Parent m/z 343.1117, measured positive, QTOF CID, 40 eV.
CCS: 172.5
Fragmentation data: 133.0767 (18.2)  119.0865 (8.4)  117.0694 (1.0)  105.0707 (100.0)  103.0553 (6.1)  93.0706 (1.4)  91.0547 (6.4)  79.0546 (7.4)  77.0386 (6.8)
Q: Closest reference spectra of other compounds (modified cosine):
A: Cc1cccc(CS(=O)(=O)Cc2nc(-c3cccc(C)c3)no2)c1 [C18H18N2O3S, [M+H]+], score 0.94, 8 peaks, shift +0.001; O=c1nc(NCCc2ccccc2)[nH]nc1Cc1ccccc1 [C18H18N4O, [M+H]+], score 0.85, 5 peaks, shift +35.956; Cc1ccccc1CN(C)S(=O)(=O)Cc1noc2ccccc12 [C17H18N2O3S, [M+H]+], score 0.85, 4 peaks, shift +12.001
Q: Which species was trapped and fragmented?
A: [M+H]+
Q: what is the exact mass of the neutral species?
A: 342.1038
Q: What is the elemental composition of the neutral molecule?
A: C18H18N2O3S
Q: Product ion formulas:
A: 133.0767 C8H9N2+, 105.0707 C8H9+, 79.0546 C6H7+
Q: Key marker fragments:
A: 91.0547 = benzyl/tropylium, 77.0386 = phenyl
Q: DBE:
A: 11
Q: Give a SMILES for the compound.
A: Cc1ccc(-c2noc(CS(=O)(=O)Cc3cccc(C)c3)n2)cc1
